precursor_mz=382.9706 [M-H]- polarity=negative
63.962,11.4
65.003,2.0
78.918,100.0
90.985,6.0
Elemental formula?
C14H13BrN2O4S
Which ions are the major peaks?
90.985 C2H3O2S-, 78.918 Br-, 63.962 O2S-
List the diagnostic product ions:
78.918 = bromide
Substructures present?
amide, aniline nitrogen, sulfonamide, benzene ring, furan, aryl bromide
Resolved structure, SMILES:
O=C(Nc1cccc(N2CCCS2(=O)=O)c1)c1ccc(Br)o1
Instrument:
Orbitrap ID-X
CE:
60% (normalized)
